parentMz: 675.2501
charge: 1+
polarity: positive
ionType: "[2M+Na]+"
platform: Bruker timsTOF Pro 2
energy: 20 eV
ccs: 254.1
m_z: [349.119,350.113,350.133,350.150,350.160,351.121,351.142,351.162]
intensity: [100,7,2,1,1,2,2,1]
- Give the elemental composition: C15H22N2O4S
